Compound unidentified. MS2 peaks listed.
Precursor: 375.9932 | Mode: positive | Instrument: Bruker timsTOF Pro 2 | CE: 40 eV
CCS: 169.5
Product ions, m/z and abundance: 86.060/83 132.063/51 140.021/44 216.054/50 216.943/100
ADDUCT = [M+H]+
PRECURSOR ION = C14H16BrClNO4+
FRAGMENTS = 132.063 C5H10NO3+, 86.060 C4H8NO+
FORMULA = C14H15BrClNO4
SMILES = O=C(O)C1CN(C(=O)CCc2cc(Cl)ccc2Br)CCO1
